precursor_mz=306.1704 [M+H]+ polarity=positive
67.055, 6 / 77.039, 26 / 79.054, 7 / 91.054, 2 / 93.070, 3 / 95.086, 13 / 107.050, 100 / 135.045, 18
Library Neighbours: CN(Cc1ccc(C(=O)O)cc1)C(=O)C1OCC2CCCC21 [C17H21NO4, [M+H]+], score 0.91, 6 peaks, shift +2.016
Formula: C17H23NO4
Smiles: COC(C(=O)NCc1ccc(C(=O)O)cc1)C1CCCCC1
Instrument: Bruker timsTOF Pro 2
Collision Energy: 60 eV
Ccs: 176.7
